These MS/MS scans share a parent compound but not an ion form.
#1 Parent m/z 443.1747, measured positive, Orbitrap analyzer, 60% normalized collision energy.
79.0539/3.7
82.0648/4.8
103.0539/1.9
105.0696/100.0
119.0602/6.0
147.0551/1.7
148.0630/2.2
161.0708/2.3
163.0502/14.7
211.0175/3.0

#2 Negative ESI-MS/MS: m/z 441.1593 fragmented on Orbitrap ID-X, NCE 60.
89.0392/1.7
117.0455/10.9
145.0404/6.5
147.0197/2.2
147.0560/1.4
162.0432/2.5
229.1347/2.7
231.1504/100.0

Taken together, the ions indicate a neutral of 442.1674 from 443.1747 as [M+H]+; 442.1666 from 441.1593 as [M-H]-.
Deduce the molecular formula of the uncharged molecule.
C22H26N4O4S
Determine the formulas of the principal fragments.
from the [M+H]+ precursor, 119.0602 C7H7N2+; 105.0696 C8H9+; 82.0648 C5H8N+; 79.0539 C6H7+
Please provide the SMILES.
Cc1cccc(CNC(=O)C2CCN(S(=O)(=O)c3ccc(-c4cc(C)[nH]n4)o3)CC2)c1
What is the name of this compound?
1-{[5-(3-METHYL-1H-PYRAZOL-5-YL)FURAN-2-YL]SULFONYL}-N-[(3-METHYLPHENYL)METHYL]PIPERIDINE-4-CARBOXAMIDE
